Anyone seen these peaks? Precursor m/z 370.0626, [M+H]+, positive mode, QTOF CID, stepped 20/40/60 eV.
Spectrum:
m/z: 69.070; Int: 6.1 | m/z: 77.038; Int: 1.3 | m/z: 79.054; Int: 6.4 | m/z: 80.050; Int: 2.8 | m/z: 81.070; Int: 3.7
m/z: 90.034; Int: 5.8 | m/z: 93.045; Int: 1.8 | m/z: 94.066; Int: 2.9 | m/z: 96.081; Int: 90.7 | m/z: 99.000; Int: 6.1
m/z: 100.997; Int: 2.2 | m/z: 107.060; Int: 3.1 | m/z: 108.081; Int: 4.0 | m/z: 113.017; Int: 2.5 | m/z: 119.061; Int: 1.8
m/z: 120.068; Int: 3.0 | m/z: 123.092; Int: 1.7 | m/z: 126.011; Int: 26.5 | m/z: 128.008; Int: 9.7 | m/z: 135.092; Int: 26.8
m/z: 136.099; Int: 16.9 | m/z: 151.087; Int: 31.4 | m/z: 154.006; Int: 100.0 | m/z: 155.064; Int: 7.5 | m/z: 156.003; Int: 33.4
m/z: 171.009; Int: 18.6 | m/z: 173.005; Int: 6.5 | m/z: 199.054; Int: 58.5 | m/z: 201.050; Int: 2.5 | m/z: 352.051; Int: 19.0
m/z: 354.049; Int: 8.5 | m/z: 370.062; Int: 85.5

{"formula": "C15H16ClN3O4S", "smiles": "N(c1ccc(Cl)c(C(=O)O)c1)S(=O)(=O)c1cn2c(n1)CCCC2C"}
